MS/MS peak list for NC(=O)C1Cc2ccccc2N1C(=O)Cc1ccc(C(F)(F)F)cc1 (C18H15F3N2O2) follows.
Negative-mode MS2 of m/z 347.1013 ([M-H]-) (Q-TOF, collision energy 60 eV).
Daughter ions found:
97.009 12 C8H-
116.051 45 C8H6N-
117.015 9 C8H2F-
137.021 30 C8H3F2-
144.047 5
145.009 42 C9H2FO-
157.028 11 C8H4F3-
161.073 3
165.016 60 C9H3F2O-
185.022 100 C9H4F3O-
CCS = 189.1
